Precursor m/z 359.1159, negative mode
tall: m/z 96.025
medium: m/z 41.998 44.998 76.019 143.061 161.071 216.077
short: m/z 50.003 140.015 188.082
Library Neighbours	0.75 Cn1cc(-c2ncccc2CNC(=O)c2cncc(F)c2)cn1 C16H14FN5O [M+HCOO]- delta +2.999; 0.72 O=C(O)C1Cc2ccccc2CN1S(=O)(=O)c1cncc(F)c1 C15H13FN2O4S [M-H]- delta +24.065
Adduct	[M+HCOO]-
Candidate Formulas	C16H15FN4O2 (-0.7 ppm), C13H24F2O2S2 (-2.8 ppm), C12H24Cl2N2O3 (+4.1 ppm), C9H12F2N10O (+4.3 ppm); 25 CHNOPSFCl formulas within 5 ppm
Formula	C16H15FN4O2
Smiles	O=C(NCc1cncc(N2CCCC2=O)c1)c1cncc(F)c1
Instrument	Orbitrap ID-X
Collision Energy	NCE 60%
